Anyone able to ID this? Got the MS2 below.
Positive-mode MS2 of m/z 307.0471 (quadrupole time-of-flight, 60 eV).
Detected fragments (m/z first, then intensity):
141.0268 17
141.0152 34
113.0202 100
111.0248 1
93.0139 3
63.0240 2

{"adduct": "[M+H]+", "neutral_mass": "306.0387", "precursor_ion": "C13H9F2N4OS+", "fragments": "141.0152 C7H3F2O+; 113.0202 C6H3F2+", "formula": "C13H8F2N4OS", "rdbe": "11", "groups": "amide, benzene ring, thiophene, aryl fluoride", "smiles": "O=C(Nc1nnc(-c2cccs2)[nH]1)c1cccc(F)c1F"}
